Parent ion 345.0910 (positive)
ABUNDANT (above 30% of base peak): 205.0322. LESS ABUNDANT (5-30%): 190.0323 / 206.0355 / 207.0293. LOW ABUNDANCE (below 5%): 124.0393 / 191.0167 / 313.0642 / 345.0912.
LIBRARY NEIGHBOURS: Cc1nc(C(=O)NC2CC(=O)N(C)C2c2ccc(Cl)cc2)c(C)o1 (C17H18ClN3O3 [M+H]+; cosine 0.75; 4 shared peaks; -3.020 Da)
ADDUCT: [M+H]+
FORMULA: C17H16N2O4S
PRECURSOR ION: C17H17N2O4S+
FRAGMENTS: 313.0642 C16H13N2O3S+; 205.0322 C11H9O2S+; 190.0323 C10H8NOS+
RDBE: 11
GROUPS: ester, amide, methoxy, benzene ring, thiophene
SMILES: COC(=O)c1sc2ccccc2c1CNC(=O)Cc1cc(C)on1
NAME: methyl 3-{[2-(5-methyl-1,2-oxazol-3-yl)acetamido]methyl}-1-benzothiophene-2-carboxylate
INSTRUMENT: Bruker timsTOF Pro 2
COLLISION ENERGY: 20 eV
CCS: 176.6
